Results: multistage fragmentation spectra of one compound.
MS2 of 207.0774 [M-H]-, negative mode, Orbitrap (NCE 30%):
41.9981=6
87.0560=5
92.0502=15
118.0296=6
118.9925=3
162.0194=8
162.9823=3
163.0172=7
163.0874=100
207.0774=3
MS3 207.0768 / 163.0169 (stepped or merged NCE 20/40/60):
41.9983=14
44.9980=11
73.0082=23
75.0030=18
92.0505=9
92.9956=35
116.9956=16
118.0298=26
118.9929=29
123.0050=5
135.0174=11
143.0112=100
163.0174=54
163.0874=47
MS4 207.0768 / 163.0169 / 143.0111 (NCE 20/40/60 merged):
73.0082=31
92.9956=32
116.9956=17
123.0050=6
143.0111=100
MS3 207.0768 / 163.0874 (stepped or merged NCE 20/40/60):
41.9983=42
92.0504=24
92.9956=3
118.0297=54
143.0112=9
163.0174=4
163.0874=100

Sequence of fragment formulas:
C10H11N2O3-, minus CO2 gives C9H11N2O-
Formula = C10H12N2O3
Smiles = CN(C)C(=O)Nc1cccc(C(=O)O)c1
